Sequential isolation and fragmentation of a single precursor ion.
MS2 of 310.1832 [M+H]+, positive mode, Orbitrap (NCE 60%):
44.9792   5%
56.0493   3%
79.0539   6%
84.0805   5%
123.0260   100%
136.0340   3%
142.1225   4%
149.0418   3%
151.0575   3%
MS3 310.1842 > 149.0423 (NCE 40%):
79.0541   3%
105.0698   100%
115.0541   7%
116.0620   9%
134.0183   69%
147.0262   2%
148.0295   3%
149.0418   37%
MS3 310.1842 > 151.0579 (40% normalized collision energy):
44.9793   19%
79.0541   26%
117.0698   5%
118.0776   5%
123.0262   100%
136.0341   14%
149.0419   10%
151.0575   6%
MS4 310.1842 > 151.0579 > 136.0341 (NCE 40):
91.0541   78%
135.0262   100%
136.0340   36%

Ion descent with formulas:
C17H28NO2S+ -(C8H19NO2)-> C9H9S+
C17H28NO2S+ -(C8H17NO2)-> C9H11S+ -(CH3)-> C8H8S+
1. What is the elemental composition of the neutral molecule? C17H27NO2S
2. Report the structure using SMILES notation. Cc1ccc(SCCOCCN2CC(C)OC(C)C2)cc1
